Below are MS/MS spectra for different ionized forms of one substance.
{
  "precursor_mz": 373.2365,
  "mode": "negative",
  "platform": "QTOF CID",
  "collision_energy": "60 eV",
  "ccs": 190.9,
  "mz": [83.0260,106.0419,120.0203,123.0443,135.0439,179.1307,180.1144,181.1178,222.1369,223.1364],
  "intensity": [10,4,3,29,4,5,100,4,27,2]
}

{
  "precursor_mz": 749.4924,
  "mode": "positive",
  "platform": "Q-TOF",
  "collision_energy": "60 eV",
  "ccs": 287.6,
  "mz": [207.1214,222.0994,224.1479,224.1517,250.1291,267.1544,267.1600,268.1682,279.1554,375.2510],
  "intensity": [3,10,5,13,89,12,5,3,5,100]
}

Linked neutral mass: 374.2438 from 373.2365 as [M-H]-; 374.2426 from 749.4924 as [2M+H]+
Predicted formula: C19H30N6O2
Major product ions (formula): from the [2M+H]+ precursor, 375.2510 C19H31N6O2+, 279.1554 C12H19N6O2+, 250.1291 C11H16N5O2+, 224.1517 C10H18N5O+, 222.0994 C9H12N5O2+
Deduced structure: Nc1nc(CN(C)C2CCN(C(=O)NCC3(C4CC4)CCC3)C2)cc(=O)[nH]1
